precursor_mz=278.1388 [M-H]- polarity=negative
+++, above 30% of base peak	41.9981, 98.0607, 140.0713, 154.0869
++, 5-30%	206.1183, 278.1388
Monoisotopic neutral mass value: 279.1471
Write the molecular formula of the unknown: C15H21NO4
Give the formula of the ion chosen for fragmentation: C15H20NO4-
m/z 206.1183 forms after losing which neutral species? C3H4O2
Structural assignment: O=C(NC1CC=CCC1C(=O)O)C1CCC2CC1CO2
Instrument: Orbitrap ID-X
CE: NCE 45
